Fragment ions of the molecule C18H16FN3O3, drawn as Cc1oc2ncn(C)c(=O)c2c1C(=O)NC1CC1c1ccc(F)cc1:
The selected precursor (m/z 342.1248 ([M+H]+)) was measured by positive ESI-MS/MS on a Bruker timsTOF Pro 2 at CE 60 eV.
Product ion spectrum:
#MZ,Relative intensity (%)
80.0132,11
109.0449,70
115.0546,100
122.0241,14
133.0454,61
135.0608,30
150.0191,44
191.0463,62
CCS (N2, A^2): 182.3
